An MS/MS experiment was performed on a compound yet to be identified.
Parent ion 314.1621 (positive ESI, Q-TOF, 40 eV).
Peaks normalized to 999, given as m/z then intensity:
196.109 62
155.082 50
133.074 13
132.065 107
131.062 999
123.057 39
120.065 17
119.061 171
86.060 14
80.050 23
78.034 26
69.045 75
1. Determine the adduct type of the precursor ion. [M+H]+
2. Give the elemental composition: C16H19N5O2
3. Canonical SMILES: C1C(OC)CN(Cc2cnc3ccccn23)C1c1nc(C)no1
